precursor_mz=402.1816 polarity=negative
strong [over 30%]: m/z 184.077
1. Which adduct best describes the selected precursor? [M-H]-
2. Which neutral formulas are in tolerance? C24H25N3O3 (-1.8 ppm), C14H26ClF4N7 (+3.6 ppm), C16H32ClF2N3O2S (+4.2 ppm), C22H22FN7 (-7.9 ppm); 95 CHNOPSFCl formulas within 10 ppm
3. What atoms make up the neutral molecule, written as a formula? C24H25N3O3
4. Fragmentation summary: 184.077 C12H10NO-
5. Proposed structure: O=C(CN1CCN(c2ccc(O)cc2)CC1)Nc1ccccc1Oc1ccccc1
6. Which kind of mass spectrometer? Bruker timsTOF Pro 2
7. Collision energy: 40 eV
8. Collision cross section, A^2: 207.8
